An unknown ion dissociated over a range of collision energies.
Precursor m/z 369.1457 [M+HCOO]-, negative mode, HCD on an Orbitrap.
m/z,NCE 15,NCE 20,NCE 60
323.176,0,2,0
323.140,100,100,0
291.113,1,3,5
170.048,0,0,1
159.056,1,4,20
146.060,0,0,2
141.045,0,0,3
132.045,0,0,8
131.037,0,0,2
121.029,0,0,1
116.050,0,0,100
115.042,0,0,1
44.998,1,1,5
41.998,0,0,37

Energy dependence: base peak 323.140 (C19H19N2O3-) at low CE -> 116.050 (C8H6N-) at high CE.
{"fragments": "323.140 C19H19N2O3-, 159.056 C9H7N2O-, 116.050 C8H6N-, 41.998 CNO-", "formula": "C19H20N2O3", "smiles": "COc1cccc(C(CNC(=O)c2cc3ccccc3[nH]2)OC)c1"}
